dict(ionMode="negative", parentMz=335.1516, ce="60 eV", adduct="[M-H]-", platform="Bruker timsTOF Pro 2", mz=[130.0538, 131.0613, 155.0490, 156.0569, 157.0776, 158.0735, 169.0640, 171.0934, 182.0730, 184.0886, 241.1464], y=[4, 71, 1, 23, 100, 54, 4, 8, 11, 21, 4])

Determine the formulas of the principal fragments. 241.1464 C14H17N4-; 184.0886 C11H10N3-; 182.0730 C11H8N3-; 171.0934 C11H11N2-; 158.0735 C9H8N3-; 157.0776 C10H9N2-; 156.0569 C9H6N3-; 131.0613 C8H7N2-
Assign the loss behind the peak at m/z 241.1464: C5H2O2
Predicted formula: C19H20N4O2
Ring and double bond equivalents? 12
Please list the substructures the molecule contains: amide; benzene ring; piperidine; furan; pyrimidine
Structure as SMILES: O=C(c1ccco1)N1CCC(Nc2ncnc3ccc(C)cc23)CC1
Compound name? N-[1-(furan-2-carbonyl)piperidin-4-yl]-6-methylquinazolin-4-amine
